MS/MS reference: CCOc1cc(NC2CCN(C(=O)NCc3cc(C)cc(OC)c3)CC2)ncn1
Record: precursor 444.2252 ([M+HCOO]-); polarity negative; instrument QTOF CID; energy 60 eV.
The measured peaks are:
#Peak m/z;intensity;ion
109.029;0.039;
110.036;0.066;C4H4N3O-
134.038;0.025;C6H4N3O-
135.044;0.079;
138.068;0.222;C6H8N3O-
148.052;0.063;C7H6N3O-
164.082;0.043;C8H10N3O-
166.098;0.025;C8H12N3O-
192.104;0.078;C11H14NO2-
193.109;1.000;C9H13N4O-
221.141;0.877;C11H17N4O-
Ion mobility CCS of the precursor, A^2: 215.7
